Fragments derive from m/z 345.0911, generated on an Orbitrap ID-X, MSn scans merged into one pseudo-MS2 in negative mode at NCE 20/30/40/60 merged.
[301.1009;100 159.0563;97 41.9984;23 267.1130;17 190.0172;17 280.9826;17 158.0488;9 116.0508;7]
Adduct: [M-H]-
Formula: C17H18N2O4S
Precursor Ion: C17H17N2O4S-
Groups: carboxylic acid, amide, benzene ring, thiazole
Smiles: O=C(O)Cc1cccc(C(=O)Nc2ncc(CC3CCCO3)s2)c1
